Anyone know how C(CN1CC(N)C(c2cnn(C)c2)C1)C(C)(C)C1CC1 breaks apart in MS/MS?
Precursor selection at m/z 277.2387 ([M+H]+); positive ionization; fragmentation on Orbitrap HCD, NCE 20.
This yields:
#M/Z | height % | label
140.1433 | 3 | C9H18N+
179.1292 | 13 | C9H15N4+
260.2122 | 19 | C16H26N3+
277.2389 | 100 | C16H29N4+
